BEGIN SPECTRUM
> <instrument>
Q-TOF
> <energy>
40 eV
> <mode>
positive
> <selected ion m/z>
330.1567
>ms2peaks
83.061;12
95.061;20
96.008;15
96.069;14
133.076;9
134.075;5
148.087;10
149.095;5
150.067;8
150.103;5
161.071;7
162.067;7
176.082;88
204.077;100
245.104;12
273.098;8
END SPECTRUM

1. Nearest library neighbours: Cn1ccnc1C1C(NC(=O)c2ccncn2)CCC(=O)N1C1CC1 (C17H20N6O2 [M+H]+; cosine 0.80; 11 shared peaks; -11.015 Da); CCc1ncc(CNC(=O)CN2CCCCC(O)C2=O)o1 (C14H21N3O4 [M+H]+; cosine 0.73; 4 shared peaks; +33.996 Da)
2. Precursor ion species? [M+H]+
3. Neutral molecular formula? C16H19N5O3
4. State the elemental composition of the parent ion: C16H20N5O3+
5. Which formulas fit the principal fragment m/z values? 245.104 C12H13N4O2+; 204.077 C10H10N3O2+; 176.082 C9H10N3O+; 148.087 C8H10N3+; 96.069 C5H8N2+; 96.008 C4H2NO2+; 95.061 C5H7N2+; 83.061 C4H7N2+
6. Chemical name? N-[(2R,3R)-1-cyclopropyl-2-(1-methyl-1H-imidazol-2-yl)-6-oxopiperidin-3-yl]-1,2-oxazole-3-carboxamide
7. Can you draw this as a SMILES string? Cn1ccnc1C1C(NC(=O)c2ccon2)CCC(=O)N1C1CC1
